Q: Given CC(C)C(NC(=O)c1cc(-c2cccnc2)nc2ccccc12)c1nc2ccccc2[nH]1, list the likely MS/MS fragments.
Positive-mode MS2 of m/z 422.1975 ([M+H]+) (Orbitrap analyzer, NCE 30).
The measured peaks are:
(173.107,100)
(250.098,12)
(233.071,11)
(422.199,8)
